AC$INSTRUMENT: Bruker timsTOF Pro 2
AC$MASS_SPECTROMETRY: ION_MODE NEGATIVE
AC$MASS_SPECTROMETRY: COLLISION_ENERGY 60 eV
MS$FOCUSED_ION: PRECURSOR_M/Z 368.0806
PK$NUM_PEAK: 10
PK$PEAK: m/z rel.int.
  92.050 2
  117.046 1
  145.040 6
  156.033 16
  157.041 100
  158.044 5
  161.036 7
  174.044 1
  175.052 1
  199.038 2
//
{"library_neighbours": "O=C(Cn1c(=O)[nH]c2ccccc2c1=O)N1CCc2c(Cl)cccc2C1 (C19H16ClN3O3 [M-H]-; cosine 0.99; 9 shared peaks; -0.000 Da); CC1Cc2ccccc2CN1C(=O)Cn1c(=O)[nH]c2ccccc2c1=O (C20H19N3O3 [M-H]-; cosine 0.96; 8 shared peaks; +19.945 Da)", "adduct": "[M-H]-", "neutral_mass": "369.0880", "formula": "C19H16ClN3O3", "rdbe": "13", "smiles": "O=C(Cn1c(=O)[nH]c2ccccc2c1=O)N1CCc2ccc(Cl)cc2C1"}
